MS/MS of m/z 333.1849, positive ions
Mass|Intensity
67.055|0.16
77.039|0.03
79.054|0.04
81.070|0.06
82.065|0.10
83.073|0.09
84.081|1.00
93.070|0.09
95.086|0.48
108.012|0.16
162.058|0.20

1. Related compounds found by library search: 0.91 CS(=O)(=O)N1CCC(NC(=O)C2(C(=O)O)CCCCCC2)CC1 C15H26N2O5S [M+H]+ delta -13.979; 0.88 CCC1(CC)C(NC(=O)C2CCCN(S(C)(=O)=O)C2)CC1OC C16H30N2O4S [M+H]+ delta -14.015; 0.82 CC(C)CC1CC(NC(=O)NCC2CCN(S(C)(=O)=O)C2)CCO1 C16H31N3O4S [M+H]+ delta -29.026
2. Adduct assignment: [M+H]+
3. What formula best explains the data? C15H28N2O4S
4. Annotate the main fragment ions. 162.058 C6H12NO2S+, 108.012 C2H6NO2S+, 95.086 C7H11+, 93.070 C7H9+, 84.081 C5H10N+, 83.073 C5H9N+, 82.065 C5H8N+, 67.055 C5H7+
5. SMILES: CN(C(=O)CC1(O)CCCCC1)C1CCN(S(C)(=O)=O)CC1
6. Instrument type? Bruker timsTOF Pro 2
7. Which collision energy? 60 eV
8. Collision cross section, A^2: 182.3
